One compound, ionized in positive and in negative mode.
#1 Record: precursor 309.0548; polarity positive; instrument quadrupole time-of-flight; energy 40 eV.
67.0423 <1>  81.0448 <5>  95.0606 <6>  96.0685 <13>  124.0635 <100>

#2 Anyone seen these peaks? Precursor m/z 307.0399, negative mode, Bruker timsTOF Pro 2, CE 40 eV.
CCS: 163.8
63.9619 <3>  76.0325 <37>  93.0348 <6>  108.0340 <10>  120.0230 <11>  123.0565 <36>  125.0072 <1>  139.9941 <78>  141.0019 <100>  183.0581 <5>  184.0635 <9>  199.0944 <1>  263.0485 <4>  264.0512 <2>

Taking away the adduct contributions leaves 308.0475 from 309.0548 as [M+H]+; 308.0472 from 307.0399 as [M-H]-.
Q: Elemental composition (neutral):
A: C13H12N2O5S
Q: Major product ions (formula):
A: from the [M+H]+ precursor, 124.0635 C6H8N2O+; 96.0685 C5H8N2+; 95.0606 C5H7N2+; 81.0448 C4H5N2+
Q: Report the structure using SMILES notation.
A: Cn1cccc(NS(=O)(=O)c2ccc(C(=O)O)cc2)c1=O
